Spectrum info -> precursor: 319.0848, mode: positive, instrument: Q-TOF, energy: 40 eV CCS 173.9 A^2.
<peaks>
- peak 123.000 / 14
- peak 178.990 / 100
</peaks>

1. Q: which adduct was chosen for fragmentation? [M+H]+
2. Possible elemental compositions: C16H15ClN2O3 (+1.3 ppm), C12H13F3N4OS (+4.1 ppm), C9H17F2N2O6P (-5.4 ppm); 76 CHNOPSFCl formulas within 10 ppm
3. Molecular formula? C16H15ClN2O3
4. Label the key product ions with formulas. 178.990 C9H4ClO2+; 123.000 C7H4Cl+
5. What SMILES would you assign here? O=C1CCC2(CCN(C(=O)c3oc4ccccc4c3Cl)C2)N1
6. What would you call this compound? 7-(3-chloro-1-benzofuran-2-carbonyl)-1,7-diazaspiro[4.4]nonan-2-one
